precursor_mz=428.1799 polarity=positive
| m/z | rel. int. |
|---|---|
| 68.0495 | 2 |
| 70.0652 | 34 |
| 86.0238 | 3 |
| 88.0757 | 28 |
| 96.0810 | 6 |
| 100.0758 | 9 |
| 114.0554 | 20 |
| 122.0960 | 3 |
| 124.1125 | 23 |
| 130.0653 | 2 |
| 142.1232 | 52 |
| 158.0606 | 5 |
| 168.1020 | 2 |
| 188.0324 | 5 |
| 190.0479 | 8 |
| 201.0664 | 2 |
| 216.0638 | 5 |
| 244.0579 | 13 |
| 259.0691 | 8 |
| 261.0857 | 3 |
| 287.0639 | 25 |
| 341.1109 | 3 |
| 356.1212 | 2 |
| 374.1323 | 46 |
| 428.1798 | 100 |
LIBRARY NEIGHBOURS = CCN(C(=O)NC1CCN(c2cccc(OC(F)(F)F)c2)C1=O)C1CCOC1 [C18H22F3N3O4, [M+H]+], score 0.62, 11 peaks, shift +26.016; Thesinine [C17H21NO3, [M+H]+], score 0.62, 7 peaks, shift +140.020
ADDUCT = [M+H]+
FORMULA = C20H24F3N3O4
NAME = 3-(cyclopropylmethoxy)-N-{2-oxo-1-[3-(trifluoromethoxy)phenyl]pyrrolidin-3-yl}pyrrolidine-1-carboxamide
SMILES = O=C(NC1CCN(c2cccc(OC(F)(F)F)c2)C1=O)N1CCC(OCC2CC2)C1
INSTRUMENT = Bruker timsTOF Pro 2
COLLISION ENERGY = 20/40/60 eV combined
CCS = 208.2
